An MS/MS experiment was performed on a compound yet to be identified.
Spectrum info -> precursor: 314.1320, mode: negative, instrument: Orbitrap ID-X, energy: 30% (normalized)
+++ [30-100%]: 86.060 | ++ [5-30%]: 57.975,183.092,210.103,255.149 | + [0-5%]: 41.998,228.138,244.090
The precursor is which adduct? [M-H]-. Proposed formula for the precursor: C17H20N3OS-. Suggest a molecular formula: C17H21N3OS. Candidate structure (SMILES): CCCC(=O)NC(=S)Nc1ccc(C2(C#N)CCCC2)cc1.
